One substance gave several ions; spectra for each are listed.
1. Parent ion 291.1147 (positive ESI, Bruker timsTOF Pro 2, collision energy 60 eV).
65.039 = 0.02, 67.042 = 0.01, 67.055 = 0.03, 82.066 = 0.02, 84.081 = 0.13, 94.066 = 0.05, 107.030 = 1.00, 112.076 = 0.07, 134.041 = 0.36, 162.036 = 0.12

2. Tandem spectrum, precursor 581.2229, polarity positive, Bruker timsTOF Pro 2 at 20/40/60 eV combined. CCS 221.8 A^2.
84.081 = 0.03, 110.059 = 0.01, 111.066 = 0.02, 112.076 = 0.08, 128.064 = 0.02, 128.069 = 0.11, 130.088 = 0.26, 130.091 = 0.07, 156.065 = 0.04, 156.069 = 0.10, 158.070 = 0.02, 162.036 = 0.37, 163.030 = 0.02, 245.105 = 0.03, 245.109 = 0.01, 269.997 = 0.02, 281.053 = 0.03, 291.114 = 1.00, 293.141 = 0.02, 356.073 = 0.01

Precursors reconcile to 290.1074 from 291.1147 as [M+H]+; 290.1078 from 581.2229 as [2M+H]+.
MolecularFormula:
C15H15FN2O3
Major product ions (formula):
from the [M+H]+ precursor, 162.036 C9H5FNO+; 134.041 C8H5FN+; 112.076 C6H10NO+; 84.081 C5H10N+
What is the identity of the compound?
1-(4-fluoro-1H-indole-2-carbonyl)piperidine-4-carboxylic acid
Any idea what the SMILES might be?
O=C(O)C1CCN(C(=O)c2cc3c(F)cccc3[nH]2)CC1
